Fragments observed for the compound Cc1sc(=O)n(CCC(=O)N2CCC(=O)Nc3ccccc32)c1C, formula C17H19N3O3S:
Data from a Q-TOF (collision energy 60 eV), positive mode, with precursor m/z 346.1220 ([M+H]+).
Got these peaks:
Peak m/z	87.027	92.050	94.066	102.038	114.038	119.061	121.076	130.032	133.076	142.033	145.077	157.076
norm. int.	13	8	4	2	38	4	11	100	3	6	36	5
